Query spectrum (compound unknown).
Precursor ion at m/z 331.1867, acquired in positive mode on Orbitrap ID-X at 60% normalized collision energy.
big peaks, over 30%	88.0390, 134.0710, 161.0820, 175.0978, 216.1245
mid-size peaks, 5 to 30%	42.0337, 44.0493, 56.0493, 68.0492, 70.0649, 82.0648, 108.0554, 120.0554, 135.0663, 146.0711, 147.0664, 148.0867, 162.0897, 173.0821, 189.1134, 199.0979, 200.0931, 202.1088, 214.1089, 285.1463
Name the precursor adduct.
[M+H]+
Assign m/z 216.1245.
C11H14N5+
Which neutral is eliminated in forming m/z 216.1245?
C5H9NO2
Best-fit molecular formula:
C16H22N6O2
Which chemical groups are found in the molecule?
aniline nitrogen; carbamate; piperazine; pyrazole
Resolved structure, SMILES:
CCOC(=O)N1CCN(c2nccnc2-n2nc(C)cc2C)CC1
